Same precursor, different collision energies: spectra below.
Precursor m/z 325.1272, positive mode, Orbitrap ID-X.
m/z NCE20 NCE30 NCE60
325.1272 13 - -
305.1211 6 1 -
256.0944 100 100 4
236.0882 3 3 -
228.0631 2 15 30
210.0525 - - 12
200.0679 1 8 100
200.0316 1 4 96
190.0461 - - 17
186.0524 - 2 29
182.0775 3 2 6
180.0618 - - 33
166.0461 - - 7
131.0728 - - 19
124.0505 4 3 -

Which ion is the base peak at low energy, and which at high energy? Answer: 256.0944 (C13H13F3NO+) and 200.0679 (C10H9F3N+), respectively.
Fragmented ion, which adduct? [M+H]+
Q: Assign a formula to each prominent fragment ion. 256.0944 C13H13F3NO+, 228.0631 C11H9F3NO+, 210.0525 C11H7F3N+, 200.0679 C10H9F3N+, 200.0316 C9H5F3NO+, 190.0461 C11H6F2N+, 186.0524 C9H7F3N+, 180.0618 C10H8F2N+
Write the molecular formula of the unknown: C15H15F3N4O
Give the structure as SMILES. O=C(CCn1ccnn1)N1CCCc2cc(C(F)(F)F)ccc21
